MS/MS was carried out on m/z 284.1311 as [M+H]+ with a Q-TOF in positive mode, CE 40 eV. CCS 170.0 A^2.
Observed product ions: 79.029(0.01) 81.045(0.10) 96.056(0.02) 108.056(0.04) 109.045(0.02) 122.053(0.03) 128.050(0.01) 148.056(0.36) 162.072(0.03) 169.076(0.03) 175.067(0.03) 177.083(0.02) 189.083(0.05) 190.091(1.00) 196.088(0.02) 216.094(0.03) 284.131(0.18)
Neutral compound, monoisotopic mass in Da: 283.1233
Determine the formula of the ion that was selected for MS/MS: C15H15FN5+
Write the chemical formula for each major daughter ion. 190.091 C11H11FN2+; 189.083 C11H10FN2+; 108.056 C5H6N3+; 81.045 C4H5N2+
Can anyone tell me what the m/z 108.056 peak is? C5H6N3+
Interpret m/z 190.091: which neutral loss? C4H4N3
Neutral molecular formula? C15H14FN5
Degree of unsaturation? 11
Q: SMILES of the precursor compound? Cc1nccn1-c1ccc(CNc2ncccn2)cc1F
